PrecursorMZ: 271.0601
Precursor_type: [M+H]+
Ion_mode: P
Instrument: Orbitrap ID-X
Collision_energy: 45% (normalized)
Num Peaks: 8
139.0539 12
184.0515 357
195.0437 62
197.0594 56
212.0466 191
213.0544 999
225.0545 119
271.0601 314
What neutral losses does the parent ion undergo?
CH2O2 (formic acid (or H2O + CO)) to 225.0545
MolecularFormula:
C15H10O5
SMILES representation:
O=C(O)COc1ccc2c(=O)c3ccccc3oc2c1
